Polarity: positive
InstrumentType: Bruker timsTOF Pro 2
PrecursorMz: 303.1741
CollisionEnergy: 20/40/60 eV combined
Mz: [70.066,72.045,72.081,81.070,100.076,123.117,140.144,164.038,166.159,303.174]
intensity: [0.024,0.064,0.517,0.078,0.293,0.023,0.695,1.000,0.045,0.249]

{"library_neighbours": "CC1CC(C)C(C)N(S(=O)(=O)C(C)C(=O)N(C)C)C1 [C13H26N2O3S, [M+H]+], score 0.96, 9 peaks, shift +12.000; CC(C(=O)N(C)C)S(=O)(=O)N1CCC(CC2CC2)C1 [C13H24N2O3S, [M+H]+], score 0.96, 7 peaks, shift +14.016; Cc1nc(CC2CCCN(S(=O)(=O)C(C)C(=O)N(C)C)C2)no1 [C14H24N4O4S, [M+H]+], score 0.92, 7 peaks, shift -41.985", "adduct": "[M+H]+", "formula": "C14H26N2O3S", "precursor_ion": "C14H27N2O3S+", "fragments": "164.038 C5H10NO3S+, 140.144 C9H18N+, 100.076 C5H10NO+, 81.070 C6H9+, 72.081 C4H10N+", "groups": "amide, sulfonamide, piperidine", "smiles": "CC(C(=O)N(C)C)S(=O)(=O)N1CCCC2(CCCC2)C1", "name": "2-{7-azaspiro[4.5]decane-7-sulfonyl}-N,N-dimethylpropanamide"}
